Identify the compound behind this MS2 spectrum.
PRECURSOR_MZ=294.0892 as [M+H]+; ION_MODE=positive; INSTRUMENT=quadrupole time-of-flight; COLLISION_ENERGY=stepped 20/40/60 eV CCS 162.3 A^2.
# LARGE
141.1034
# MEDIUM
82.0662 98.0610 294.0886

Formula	C11H14F3N3OS
Groups	amide, tertiary amine, pyrrolidine, thiazole, trifluoromethyl
Smiles	CNC(=O)C1CCN(Cc2ncc(C(F)(F)F)s2)C1
